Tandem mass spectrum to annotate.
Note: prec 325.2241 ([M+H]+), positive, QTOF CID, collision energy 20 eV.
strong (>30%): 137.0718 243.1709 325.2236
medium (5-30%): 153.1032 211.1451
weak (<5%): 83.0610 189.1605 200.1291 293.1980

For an [M+H]+ ion, the uncharged species has mass 325.2241 - 1.0073 = 324.2168 Da.
Even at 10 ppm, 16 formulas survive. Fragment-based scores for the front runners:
C9H28N10OS 0.0 ppm, 48%
C16H28N4O3 +2.1 ppm, 100%
C10H29N8O2P +5.3 ppm, 48%
C14H25FN8 -5.5 ppm, 61%
C9H25FN10O2 +6.9 ppm, 48%
The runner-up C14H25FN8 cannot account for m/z 293.1980, which C16H28N4O3 explains as C15H25N4O2+.
Final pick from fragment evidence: C16H28N4O3, at +2.1 ppm, RDBE 5.
Fragment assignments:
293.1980 C15H25N4O2+, loss of methanol (CH4O)
243.1709 C12H23N2O3+, loss of C4H6N2
211.1451 C11H19N2O2+, loss of C5H10N2O
153.1032 C8H13N2O+, loss of C8H16N2O2
137.0718 C7H9N2O+, loss of C9H20N2O2
83.0610 C4H7N2+, loss of C12H22N2O3
Q: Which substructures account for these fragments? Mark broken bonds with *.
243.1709 *CCC(=O)N1CCN(C(COC)COC)CC1
137.0718 *C(=O)CCn1cc(C)cn1
83.0610 *n1cc(C)cn1
Assigned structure COCC(COC)N1CCN(C(=O)CCn2cc(C)cn2)CC1; molecular formula C16H28N4O3.
